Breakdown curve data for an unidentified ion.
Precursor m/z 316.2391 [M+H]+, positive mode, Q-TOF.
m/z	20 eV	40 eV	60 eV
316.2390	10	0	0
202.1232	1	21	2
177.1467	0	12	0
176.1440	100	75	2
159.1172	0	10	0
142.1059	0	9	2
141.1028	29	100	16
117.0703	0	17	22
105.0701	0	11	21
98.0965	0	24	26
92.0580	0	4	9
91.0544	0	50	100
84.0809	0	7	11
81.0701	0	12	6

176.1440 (C12H18N+) is most intense at low collision energy but is overtaken by 91.0544 (C7H7+) at high collision energy.
formula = C19H29N3O
smiles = CC1(c2ccccc2)CCCN(C(=O)NCC2CCNCC2)C1
